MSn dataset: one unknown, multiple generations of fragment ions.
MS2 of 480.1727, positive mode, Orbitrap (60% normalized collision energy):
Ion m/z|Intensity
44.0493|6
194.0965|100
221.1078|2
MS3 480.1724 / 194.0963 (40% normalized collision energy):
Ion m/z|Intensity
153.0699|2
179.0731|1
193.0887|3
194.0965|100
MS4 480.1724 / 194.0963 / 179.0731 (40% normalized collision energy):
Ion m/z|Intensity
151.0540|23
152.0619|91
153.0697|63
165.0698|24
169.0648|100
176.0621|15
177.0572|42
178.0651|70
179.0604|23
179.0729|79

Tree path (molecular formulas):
C26H24F2N3O4+, minus C12H12F2N2O4 gives C14H12N+, minus CH3 gives C13H9N+
Question: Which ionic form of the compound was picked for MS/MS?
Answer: [M+H]+
Question: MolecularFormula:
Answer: C26H23F2N3O4
Question: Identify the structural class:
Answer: Organic acids and derivatives > Carboxylic acids and derivatives > Amino acids, peptides, and analogues
Question: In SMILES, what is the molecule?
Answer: CC(NC(=O)C(O)c1cc(F)cc(F)c1)C(=O)NC1C(=O)N(C)c2ccccc2-c2ccccc21
